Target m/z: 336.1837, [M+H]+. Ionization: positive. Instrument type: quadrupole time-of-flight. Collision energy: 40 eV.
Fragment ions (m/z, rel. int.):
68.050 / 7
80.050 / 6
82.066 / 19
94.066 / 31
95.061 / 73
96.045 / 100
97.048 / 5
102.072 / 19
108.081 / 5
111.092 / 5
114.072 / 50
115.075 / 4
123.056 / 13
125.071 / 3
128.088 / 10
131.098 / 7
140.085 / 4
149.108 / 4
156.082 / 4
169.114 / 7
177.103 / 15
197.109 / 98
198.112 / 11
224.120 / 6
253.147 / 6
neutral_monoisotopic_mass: 335.1758. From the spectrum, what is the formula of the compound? C16H22FN5O2. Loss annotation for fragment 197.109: C6H9N3O. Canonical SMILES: Cc1cc(CN2CC(F)CC2CNC(=O)Cc2cnn(C)c2)on1.
